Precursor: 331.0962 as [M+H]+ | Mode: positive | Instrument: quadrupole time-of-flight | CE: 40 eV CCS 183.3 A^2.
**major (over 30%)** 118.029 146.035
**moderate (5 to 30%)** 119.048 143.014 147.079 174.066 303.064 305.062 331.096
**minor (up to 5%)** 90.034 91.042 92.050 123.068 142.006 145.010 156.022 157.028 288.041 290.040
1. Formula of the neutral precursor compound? C16H15ClN4O2
2. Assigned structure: CCn1nnc2cc(C(=O)Nc3ccc(OC)c(Cl)c3)ccc21
